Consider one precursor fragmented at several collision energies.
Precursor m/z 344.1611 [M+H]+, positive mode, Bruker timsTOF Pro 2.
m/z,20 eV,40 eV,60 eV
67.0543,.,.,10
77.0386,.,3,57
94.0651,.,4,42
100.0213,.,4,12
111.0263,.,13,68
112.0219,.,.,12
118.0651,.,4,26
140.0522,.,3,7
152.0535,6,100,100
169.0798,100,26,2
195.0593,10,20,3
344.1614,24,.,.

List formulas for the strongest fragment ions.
195.0593 C9H11N2OS+; 169.0798 C8H13N2S+; 112.0219 C5H6NS+; 111.0263 C6H7S+; 100.0213 C4H6NS+; 94.0651 C6H8N+; 77.0386 C6H5+
Give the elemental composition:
C16H23F2N3OS
In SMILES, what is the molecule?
Cc1nc(C2CCCN2C(=O)NCC2CCC(F)(F)CC2)cs1
